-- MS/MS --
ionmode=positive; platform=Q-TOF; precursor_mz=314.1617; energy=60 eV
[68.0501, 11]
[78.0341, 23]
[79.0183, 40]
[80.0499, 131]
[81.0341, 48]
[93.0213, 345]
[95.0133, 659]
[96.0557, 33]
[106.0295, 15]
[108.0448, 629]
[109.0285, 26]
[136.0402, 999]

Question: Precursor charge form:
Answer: [M+H]+
Question: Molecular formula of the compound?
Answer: C16H19N5O2
Question: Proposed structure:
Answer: COc1ccc(C(=O)N2CCC(Nc3cccnn3)CC2)cn1
